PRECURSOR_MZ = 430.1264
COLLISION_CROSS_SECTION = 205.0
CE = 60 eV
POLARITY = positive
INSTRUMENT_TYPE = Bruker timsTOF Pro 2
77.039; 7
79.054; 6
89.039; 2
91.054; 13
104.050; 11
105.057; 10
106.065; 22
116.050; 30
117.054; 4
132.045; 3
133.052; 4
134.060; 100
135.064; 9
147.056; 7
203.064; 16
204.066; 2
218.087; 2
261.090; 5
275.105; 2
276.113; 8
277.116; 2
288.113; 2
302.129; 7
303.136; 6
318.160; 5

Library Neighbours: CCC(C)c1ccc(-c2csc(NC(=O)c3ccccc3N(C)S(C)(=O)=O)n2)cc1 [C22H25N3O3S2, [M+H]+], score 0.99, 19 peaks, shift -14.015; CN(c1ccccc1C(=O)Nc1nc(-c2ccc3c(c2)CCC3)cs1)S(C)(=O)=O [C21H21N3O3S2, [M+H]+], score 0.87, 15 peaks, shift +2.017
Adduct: [M+H]+
Formula: C21H23N3O3S2
Fragments: 203.064 C11H11N2S+; 147.056 C8H7N2O+; 134.060 C8H8NO+; 116.050 C8H6N+; 106.065 C7H8N+; 105.057 C7H7N+; 104.050 C7H6N+; 91.054 C7H7+
Smiles: c1cc(-c2csc(NC(=O)c3ccccc3N(C)S(C)(=O)=O)n2)ccc1C(C)C
Name: 2-(N-methylmethanesulfonamido)-N-{4-[4-(propan-2-yl)phenyl]-1,3-thiazol-2-yl}benzamide
